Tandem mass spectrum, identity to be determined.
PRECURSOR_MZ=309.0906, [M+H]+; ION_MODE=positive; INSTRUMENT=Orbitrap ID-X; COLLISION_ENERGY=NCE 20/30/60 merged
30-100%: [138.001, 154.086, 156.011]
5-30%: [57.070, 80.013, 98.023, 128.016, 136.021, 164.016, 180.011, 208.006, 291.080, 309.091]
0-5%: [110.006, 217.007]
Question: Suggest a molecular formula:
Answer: C14H16N2O4S
Question: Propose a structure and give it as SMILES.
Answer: CCCCN1C(=O)CC(Sc2ncccc2C(=O)O)C1=O
Question: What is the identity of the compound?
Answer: 2-[(1-butyl-2,5-dioxo-3-pyrrolidinyl)sulfanyl]nicotinic acid
